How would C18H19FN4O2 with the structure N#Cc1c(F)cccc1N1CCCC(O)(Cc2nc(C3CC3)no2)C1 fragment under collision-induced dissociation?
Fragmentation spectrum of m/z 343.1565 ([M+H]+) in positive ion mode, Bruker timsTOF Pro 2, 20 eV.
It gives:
mz,intensity,formula
215.099,100,C13H12FN2+
325.146,92,C18H18FN4O+
343.158,33,C18H20FN4O2+
230.110,11,C13H13FN3+
241.078,11,
283.136,7,C16H16FN4+
177.103,5,
308.120,4,C18H15FN3O+
